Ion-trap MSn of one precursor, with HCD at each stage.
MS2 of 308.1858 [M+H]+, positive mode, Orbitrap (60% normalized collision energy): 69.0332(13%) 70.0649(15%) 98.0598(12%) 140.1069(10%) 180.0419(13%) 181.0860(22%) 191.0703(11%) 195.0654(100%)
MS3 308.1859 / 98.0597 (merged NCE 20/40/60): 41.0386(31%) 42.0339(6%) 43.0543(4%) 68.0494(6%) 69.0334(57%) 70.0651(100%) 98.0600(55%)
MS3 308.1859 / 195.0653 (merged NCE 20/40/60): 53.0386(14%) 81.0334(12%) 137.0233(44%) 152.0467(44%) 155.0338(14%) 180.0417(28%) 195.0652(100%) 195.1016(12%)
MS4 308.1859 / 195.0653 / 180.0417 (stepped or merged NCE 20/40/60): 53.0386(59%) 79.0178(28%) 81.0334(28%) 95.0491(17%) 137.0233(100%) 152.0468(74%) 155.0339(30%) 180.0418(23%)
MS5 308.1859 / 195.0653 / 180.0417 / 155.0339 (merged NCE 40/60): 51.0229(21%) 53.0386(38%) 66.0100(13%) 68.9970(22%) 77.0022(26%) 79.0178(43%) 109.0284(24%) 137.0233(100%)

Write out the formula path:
C17H26NO4+, minus C12H18O3 gives C5H8NO+
C17H26NO4+, minus C7H15N gives C10H11O4+, minus CH3 gives C9H8O4+, minus C2H gives C7H7O4+
{"formula": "C17H25NO4", "class": "Carbonyl compounds", "name": "Buflomedil", "smiles": "COc1cc(OC)c(C(=O)CCCN2CCCC2)c(OC)c1"}
